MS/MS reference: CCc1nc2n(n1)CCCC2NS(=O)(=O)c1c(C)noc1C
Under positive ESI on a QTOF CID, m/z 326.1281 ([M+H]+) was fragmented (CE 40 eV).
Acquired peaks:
intense, 30-100%	150.103 [C8H12N3+]
moderate, 5-30%	68.050 [C4H6N+]	83.061
faint, 0-5%	95.061 [C5H7N2+]	117.996 [C3H4NO2S+]	122.097
